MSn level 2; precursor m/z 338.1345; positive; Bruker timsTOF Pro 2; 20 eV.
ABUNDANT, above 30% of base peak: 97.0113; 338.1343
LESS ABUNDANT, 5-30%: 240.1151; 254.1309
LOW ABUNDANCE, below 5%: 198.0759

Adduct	[M+H]+
Formula	C16H20FN3O2S
Smiles	C(C1CC(F)CN1Cc1cccs1)N(C)C(=O)c1cc(C)no1
